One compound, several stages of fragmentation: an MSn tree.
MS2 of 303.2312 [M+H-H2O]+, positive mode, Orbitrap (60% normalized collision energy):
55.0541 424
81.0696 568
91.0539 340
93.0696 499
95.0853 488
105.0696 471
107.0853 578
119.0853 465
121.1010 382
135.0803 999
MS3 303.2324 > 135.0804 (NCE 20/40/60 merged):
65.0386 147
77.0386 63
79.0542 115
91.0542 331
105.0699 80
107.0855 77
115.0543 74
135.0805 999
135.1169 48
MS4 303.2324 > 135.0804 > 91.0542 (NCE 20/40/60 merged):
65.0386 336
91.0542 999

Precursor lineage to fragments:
C20H31O2+ -(C11H20O)-> C9H11O+ -(C2H4O)-> C7H7+
- Give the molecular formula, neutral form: C20H32O3
- Structure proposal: CC1=CC(=O)CC2C1(C)CCC(C)C2(C)CCC(C)CC(=O)O
- What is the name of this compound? DITERPENE DERIV 329
